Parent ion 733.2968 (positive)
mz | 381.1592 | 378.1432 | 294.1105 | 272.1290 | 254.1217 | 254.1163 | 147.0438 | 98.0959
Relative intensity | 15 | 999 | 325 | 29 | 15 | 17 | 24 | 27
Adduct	[2M+Na]+
Formula	C19H21N3O4
Groups	lactone, amide, benzene ring
Smiles	C1CCCCC1(NC(=O)C1Cc2ccccc2C(=O)O1)c1noc(C)n1
Name	N-[1-(5-methyl-1,2,4-oxadiazol-3-yl)cyclohexyl]-1-oxo-3,4-dihydro-1H-2-benzopyran-3-carboxamide
Instrument	Bruker timsTOF Pro 2
Collision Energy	60 eV
Ccs	258.7
